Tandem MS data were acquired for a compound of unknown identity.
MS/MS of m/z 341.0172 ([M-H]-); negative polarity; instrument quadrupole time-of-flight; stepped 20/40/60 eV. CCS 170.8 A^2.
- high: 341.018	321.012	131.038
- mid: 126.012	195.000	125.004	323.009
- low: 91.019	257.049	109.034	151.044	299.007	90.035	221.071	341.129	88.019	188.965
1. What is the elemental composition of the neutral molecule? C14H12ClFN2O3S
2. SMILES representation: CC(=O)Nc1cc(S(=O)(=O)Nc2cccc(Cl)c2)ccc1F
